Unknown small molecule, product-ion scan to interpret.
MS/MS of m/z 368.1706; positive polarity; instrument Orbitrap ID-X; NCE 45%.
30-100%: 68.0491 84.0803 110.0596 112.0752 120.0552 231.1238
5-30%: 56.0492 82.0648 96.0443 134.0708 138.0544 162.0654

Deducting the [M+H]+ adduct from the precursor gives 368.1706 - 1.0073 = 367.1633 Da.
My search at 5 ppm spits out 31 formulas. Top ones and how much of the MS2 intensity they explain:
C13H22N9O2P -0.2 ppm, 100%
C14H21F4N5O2 +0.5 ppm, 97%
C14H22ClN9O -0.7 ppm, 100%
C19H21N5O3 -3.0 ppm, 100%
Candidate C19H21N5O3 preferred (-3.0 ppm, RDBE 12); candidates such as C13H22N9O2P achieve the same coverage only with more heteroatom kinds.
Proposed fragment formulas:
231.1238 C12H15N4O+, loss of C7H7NO2
120.0552 C6H6N3+, loss of C13H16N2O3
112.0752 C6H10NO+, loss of C13H12N4O2
110.0596 C6H8NO+, loss of C13H14N4O2
84.0803 C5H10N+, loss of C14H12N4O3; tetrahydropyridinium (piperidine type)
Which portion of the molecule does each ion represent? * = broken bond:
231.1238 *N1CCC(c2nc(-c3ccccn3)no2)CC1
112.0752 *Cc1c(C)noc1C
110.0596 *Cc1c(C)noc1C
84.0803 *C1CCN(*)CC1
Pretty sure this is Cc1noc(C)c1CC(=O)N1CCC(c2nc(-c3ccccn3)no2)CC1 - formula checks out as C19H21N5O3.
